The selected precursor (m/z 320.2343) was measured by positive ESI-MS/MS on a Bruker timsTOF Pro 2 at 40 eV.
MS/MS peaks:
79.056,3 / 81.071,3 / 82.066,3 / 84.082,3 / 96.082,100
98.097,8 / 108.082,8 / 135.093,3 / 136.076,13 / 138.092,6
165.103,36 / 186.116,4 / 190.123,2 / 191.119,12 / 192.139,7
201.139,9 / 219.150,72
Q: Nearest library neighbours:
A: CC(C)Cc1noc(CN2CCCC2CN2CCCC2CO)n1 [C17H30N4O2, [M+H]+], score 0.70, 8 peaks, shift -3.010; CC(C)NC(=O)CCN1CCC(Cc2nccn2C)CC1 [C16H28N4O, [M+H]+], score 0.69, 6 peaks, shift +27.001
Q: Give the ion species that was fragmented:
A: [M+H]+
Q: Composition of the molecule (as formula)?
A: C18H29N3O2
Q: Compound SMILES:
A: CC1COCCN1C1CCN(Cc2noc3c2CCCC3)CC1
Q: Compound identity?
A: 3-{[4-(3-methylmorpholin-4-yl)piperidin-1-yl]methyl}-4,5,6,7-tetrahydro-1,2-benzoxazole
